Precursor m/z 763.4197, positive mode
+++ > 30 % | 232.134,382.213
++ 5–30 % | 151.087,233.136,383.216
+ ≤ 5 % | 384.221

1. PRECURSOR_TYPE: [2M+H]+
2. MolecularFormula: C22H27N3O3
3. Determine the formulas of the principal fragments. 382.213 C22H28N3O3+; 232.134 C14H18NO2+; 151.087 C8H11N2O+
4. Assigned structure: CC(=O)Nc1ccc(NC(=O)C(C)NC(=O)c2ccc(C(C)(C)C)cc2)cc1
5. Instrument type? Bruker timsTOF Pro 2
6. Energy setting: 20 eV
7. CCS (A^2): 289.4
